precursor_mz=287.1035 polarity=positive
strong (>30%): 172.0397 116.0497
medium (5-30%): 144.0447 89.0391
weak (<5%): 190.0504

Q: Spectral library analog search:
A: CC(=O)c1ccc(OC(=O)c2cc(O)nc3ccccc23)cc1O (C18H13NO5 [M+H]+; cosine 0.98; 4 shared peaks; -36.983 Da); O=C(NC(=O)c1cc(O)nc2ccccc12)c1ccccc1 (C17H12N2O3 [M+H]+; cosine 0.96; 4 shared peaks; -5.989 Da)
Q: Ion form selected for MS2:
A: [M+H]+
Q: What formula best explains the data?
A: C15H14N2O4
Q: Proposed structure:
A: O=C(O)CN(C(=O)c1coc(-c2ccccc2)n1)C1CC1
Q: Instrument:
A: Bruker timsTOF Pro 2
Q: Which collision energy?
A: 40 eV
Q: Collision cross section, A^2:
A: 164.7
